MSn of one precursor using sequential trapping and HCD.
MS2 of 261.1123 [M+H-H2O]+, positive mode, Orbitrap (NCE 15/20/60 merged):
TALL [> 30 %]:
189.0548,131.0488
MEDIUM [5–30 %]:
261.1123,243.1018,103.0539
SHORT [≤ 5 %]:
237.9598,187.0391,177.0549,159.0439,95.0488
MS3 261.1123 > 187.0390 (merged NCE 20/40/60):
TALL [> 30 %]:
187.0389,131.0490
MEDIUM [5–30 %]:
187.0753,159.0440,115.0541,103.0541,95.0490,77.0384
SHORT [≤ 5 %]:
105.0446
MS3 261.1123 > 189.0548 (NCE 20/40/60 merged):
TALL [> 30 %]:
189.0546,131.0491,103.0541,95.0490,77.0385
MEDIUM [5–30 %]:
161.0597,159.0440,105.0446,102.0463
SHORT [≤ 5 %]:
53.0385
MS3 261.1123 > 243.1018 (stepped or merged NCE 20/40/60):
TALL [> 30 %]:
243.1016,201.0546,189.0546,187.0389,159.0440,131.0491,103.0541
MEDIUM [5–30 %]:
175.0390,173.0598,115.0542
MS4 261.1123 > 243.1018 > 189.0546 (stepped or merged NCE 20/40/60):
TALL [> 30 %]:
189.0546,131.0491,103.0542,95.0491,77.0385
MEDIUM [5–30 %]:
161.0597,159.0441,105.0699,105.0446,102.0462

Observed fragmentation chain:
C15H17O4+ -(C4H10O)-> C11H7O3+
C15H17O4+ -(C4H8O)-> C11H9O3+
C15H17O4+ -(H2O)-> C15H15O3+ -(C4H6)-> C11H9O3+
Which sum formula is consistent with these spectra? C15H18O5
Compound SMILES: C(O)(Cc1c(OC)ccc2ccc(=O)oc12)C(C)(C)O
Putative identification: Meranzin
Most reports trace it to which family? Rutaceae
